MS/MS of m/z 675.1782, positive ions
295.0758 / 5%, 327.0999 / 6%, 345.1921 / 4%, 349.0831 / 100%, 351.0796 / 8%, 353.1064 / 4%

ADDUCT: [2M+Na]+
FORMULA: C14H18N2O5S
PRECURSOR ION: C28H36N4NaO10S2+
FRAGMENTS: 349.0831 C14H18N2NaO5S+
INSTRUMENT: Bruker timsTOF Pro 2
COLLISION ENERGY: 40 eV
CCS: 249.1
